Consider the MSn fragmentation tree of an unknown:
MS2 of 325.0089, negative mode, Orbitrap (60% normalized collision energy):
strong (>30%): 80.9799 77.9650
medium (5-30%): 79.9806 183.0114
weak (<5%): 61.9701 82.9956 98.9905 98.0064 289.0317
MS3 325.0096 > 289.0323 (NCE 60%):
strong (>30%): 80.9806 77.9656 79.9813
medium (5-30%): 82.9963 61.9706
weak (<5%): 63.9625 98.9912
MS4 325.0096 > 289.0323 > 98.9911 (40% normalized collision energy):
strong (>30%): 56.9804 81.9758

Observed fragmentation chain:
C10H14ClN2O4S2- -(ClH)-> C10H13N2O4S2-
Question: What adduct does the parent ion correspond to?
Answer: [M+Cl]-
Question: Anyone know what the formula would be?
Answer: C10H14N2O4S2
Question: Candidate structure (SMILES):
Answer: CC1(NC(=O)c2csc(S(N)(=O)=O)c2)CCOC1
